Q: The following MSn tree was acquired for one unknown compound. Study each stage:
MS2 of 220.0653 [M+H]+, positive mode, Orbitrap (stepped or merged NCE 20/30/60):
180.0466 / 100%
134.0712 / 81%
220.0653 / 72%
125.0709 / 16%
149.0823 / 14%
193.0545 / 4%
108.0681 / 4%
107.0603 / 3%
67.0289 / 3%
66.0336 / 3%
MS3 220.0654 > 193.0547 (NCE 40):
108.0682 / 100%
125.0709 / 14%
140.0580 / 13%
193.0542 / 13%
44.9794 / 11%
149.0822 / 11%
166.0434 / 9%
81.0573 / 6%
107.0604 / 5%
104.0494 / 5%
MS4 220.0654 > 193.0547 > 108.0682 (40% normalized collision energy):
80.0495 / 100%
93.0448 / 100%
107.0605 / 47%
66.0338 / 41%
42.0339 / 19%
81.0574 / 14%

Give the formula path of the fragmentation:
C9H10N5S+ -(CHN)-> C8H9N4S+
Question: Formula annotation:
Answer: C9H9N5S
Question: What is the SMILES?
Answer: Cc1cc(C)n2nc(SCC#N)nc2n1
